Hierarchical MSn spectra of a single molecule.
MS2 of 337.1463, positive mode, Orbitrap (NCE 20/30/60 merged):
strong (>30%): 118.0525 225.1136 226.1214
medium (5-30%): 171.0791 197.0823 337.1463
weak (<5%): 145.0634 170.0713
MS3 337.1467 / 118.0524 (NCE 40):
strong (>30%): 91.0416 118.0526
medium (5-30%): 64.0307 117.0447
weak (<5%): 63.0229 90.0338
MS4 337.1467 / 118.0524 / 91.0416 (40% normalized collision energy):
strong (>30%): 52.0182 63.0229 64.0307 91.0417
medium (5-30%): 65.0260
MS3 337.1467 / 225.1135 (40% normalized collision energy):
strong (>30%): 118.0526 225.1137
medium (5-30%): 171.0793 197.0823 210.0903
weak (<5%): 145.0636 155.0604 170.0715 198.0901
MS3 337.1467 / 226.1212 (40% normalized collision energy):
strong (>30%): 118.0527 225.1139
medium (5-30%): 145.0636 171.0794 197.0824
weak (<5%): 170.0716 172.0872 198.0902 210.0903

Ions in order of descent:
C19H18FN4O+, minus C6H5FO gives C13H13N4+
C19H18FN4O+, minus C6H4FO gives C13H14N4+
Which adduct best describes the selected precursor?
[M+H-H2O]+
Formula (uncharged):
C19H19FN4O2
Predicted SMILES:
CCc1nc(-c2ccccc2NC(=O)C(C)Oc2ccccc2F)n[nH]1
